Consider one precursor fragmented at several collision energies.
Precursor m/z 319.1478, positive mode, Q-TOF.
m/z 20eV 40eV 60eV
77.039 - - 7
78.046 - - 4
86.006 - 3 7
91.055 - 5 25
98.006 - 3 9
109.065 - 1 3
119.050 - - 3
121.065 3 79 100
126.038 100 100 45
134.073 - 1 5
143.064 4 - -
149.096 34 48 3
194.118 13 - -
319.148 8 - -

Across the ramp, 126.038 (C6H8NS+) is the base peak at the low end and 121.065 (C8H9O+) at the high end.
How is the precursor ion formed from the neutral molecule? [M+H]+
Empirical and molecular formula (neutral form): C17H22N2O2S
Annotated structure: CCC(C(=O)NC(C)(C)c1nccs1)c1ccc(OC)cc1
